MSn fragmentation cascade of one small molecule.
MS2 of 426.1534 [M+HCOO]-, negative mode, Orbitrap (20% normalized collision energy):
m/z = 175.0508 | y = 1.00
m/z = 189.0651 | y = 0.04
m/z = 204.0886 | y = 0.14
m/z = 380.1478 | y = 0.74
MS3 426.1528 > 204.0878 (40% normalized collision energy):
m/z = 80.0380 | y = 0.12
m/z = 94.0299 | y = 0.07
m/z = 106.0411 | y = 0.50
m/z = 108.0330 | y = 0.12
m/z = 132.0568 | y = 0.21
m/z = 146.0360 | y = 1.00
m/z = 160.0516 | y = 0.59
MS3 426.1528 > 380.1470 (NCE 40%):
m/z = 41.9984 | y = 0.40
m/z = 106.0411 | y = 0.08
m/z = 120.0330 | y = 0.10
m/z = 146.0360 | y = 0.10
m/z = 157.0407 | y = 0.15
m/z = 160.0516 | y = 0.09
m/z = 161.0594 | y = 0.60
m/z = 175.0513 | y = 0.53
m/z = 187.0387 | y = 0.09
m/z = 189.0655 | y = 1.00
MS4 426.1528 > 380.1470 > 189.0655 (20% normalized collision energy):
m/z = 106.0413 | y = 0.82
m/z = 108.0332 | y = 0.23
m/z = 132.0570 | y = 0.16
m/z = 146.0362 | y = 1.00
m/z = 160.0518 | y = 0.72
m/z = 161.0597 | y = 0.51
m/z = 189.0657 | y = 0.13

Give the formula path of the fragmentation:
C19H20N7O5- -(CH2O2)-> C18H18N7O3- -(C10H11N2O2)-> C8H7N5O-
formula: C18H19N7O3
smiles: COc1ccc(NC(=O)NCc2cccc(C(N)=O)c2)cc1-n1nnnc1C
